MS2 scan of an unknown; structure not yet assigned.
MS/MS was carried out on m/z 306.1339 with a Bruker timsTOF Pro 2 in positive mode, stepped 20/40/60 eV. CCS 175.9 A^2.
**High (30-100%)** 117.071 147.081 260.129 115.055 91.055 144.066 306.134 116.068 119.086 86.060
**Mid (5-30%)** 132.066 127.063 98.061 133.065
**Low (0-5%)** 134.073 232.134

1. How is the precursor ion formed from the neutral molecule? [M+H]+
2. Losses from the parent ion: CH2O2 (formic acid (or H2O + CO)) to 260.129
3. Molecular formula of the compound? C16H19NO5
4. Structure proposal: O=C(O)C1COCCN1C(=O)COc1ccc2c(c1)CCC2
